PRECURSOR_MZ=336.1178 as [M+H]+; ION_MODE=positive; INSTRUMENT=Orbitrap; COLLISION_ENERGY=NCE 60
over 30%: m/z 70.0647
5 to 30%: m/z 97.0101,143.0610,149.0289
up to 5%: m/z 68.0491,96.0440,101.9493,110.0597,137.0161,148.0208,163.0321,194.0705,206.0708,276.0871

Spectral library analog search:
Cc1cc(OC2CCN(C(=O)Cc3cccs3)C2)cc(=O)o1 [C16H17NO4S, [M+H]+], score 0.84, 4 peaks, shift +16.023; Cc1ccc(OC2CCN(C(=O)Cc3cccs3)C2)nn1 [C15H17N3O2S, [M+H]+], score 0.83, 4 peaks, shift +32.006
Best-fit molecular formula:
C16H18FN3O2S
Determine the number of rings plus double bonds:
9
Write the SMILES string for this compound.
CCc1ncnc(OC2CCN(C(=O)Cc3ccsc3)C2)c1F
